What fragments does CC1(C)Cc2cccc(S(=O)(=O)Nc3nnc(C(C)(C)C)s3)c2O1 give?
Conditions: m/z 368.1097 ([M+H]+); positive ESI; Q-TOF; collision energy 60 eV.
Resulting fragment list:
75.0024 106
77.0399 140 C6H5+
79.0553 74 C6H7+
91.0552 999 C7H7+
102.0128 166 C2H4N3S+
103.0550 185 C8H7+
104.0625 162 C8H8+
105.0340 105 C7H5O+
107.0499 241 C7H7O+
115.0551 179 C9H7+
116.0565 97
117.0706 306 C9H9+
119.0863 371 C9H11+
128.0625 68 C10H8+
131.0499 486 C9H7O+
132.0573 306
144.0575 66 C5H10N3S+
145.0656 189 C10H9O+
146.0728 101
158.0753 640 C6H12N3S+
